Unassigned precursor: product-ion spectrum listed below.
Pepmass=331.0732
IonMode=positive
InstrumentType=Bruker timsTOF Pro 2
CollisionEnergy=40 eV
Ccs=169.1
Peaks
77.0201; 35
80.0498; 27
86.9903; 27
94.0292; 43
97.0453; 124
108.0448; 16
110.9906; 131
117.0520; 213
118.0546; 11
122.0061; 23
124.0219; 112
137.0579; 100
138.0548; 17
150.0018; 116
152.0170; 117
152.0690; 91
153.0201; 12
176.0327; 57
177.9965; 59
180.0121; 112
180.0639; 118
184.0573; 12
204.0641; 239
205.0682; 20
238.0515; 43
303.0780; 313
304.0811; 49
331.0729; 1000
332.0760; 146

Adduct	[M+H]+
Formula	C14H13F3N2O2S
Smiles	O=C(c1cnc(-c2ccco2)s1)N1CCCC(C(F)(F)F)C1
